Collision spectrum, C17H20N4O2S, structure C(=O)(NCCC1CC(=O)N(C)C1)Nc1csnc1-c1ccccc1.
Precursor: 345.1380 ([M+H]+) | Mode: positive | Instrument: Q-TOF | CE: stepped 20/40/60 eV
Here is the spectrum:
{"mz": [82.0660,106.0657,112.0761,117.0580,126.0916,132.0688,133.0763,143.1180,144.0686,150.0379,160.0218,169.0977,177.0486,185.0175,203.0283,345.1388],
 "i": [3,2,5,3,5,15,5,7,3,2,3,25,100,6,5,16],
 "label": ["C5H8N+","C7H8N+","C6H10NO+","","C7H12NO+","C8H8N2+","C8H9N2+","C7H15N2O+","","","C9H6NS+","C8H13N2O2+","C9H9N2S+","C10H5N2S+","C10H7N2OS+","C17H21N4O2S+"]}
Collision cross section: 173.5
